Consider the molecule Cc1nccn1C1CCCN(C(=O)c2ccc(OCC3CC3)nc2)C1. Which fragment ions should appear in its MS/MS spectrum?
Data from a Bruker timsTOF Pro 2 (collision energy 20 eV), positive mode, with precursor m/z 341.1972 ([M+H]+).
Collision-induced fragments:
m/z | abundance | assignment
----- | ----- | -----
122.0240 | 0.04 | C6H4NO2+
137.1073 | 0.03 | C8H13N2+
176.0709 | 0.47 | C10H10NO2+
205.0974 | 0.13 | C11H13N2O2+
259.1445 | 0.38 | C15H19N2O2+
287.1503 | 0.12 | C15H19N4O2+
341.1978 | 1.00 | C19H25N4O2+
Collision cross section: 194.2
